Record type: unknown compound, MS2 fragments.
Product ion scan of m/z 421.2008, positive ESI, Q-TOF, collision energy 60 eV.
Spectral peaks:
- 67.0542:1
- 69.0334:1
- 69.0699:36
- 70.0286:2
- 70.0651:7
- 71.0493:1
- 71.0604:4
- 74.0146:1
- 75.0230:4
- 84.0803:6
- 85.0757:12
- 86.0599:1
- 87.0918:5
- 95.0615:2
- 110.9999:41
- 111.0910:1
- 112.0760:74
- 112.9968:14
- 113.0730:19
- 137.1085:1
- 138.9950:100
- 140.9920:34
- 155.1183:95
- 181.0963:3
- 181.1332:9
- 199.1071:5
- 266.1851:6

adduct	[M+H]+
formula	C21H29ClN4O3
groups	amide, urea, benzene ring, piperidine, piperazine, aryl chloride
smiles	O=C(NCCCC(=O)N1CCN(C(=O)N2CCCCC2)CC1)c1ccc(Cl)cc1
